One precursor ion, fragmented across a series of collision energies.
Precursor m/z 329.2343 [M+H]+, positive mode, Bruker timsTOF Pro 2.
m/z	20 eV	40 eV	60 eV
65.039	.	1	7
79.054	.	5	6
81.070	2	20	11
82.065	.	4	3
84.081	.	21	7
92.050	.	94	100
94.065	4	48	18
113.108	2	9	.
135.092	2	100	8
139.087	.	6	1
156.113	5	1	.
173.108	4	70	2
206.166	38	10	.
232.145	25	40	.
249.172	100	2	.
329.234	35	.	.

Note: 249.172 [C13H21N4O+] is the top peak at low CE, replaced by 92.050 [C6H6N+] once the energy is high.
- Propose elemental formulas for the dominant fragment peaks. 249.172 C13H21N4O+; 232.145 C13H18N3O+; 206.166 C12H20N3+; 173.108 C11H13N2+; 135.092 C8H11N2+; 94.065 C6H8N+; 92.050 C6H6N+; 84.081 C5H10N+
- What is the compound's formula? C19H28N4O
- 2D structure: CN(Cc1cccnc1)CC1CCN(C(=O)NC2C=CCCC2)C1
